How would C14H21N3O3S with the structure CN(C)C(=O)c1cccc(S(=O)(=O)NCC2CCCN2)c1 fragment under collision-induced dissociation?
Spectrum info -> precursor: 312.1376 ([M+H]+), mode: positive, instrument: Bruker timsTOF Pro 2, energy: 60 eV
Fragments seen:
strong (>30%): 84.081 [C5H10N+] 70.066 [C4H8N+] 105.034 [C7H5O+] 75.023 [C6H3+] 103.018 [C7H3O+] 77.039 [C6H5+] 82.065 [C5H8N+]
medium (5-30%): 72.044 [C3H6NO+]
CCS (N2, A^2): 168.7
